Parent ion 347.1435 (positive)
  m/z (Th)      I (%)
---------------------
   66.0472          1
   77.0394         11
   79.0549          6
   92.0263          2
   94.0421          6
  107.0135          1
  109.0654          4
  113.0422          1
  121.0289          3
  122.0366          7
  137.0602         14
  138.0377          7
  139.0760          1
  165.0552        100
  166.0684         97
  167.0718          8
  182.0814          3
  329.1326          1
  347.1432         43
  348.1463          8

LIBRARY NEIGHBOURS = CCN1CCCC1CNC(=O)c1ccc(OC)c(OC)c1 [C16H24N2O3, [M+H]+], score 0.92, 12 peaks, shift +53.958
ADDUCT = [M+H]+
NEUTRAL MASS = 346.1351
CANDIDATE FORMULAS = C13H25F3N2OS2 (+0.5 ppm), C18H22N2O3S (+3.2 ppm), C10H27ClN6OS2 (-4.1 ppm), C17H25Cl2FN2 (-4.8 ppm); 77 CHNOPSFCl formulas within 10 ppm
FORMULA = C18H22N2O3S
GROUPS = amide, methoxy, benzene ring, thiazole
SMILES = COc1ccc(C(=O)NCCc2nc3c(s2)CCCC3)cc1OC
INSTRUMENT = Bruker timsTOF Pro 2
COLLISION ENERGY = 20/40/60 eV combined
CCS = 188.7
